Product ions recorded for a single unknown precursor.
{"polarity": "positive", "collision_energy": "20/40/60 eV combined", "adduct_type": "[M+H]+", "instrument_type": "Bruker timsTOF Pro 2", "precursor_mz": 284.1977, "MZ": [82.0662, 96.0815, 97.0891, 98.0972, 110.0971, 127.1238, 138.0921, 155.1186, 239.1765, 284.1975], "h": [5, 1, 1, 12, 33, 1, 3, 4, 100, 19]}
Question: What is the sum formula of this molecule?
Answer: C14H25N3O3
Question: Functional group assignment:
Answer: amide, tertiary amine, piperidine
Question: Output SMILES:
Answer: CC1(C(N)=O)CCCCN1CC(=O)NC1CCOCC1
